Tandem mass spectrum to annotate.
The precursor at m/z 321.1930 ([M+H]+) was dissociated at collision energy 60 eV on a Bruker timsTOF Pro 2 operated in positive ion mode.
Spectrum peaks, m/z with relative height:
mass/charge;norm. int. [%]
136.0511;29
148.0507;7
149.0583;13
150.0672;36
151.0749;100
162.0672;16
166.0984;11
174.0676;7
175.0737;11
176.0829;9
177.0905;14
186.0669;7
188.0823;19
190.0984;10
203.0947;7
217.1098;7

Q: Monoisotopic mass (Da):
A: 320.1848
Q: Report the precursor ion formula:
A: C16H25N4O3+
Q: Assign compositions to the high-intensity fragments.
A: 188.0823 C10H10N3O+; 150.0672 C7H8N3O+; 136.0511 C6H6N3O+
Q: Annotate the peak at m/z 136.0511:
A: C6H6N3O+
Q: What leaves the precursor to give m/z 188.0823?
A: C6H15NO2
Q: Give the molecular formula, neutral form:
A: C16H24N4O3
Q: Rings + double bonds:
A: 7
Q: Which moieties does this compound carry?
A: amide; methoxy; aniline nitrogen; pyridine; piperazine
Q: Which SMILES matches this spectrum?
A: COc1ccc(NC(=O)C(C)C)c(N2CCN(C(C)=O)CC2)n1
Q: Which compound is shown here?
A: N-[2-(4-acetylpiperazin-1-yl)-6-methoxypyridin-3-yl]-2-methylpropanamide
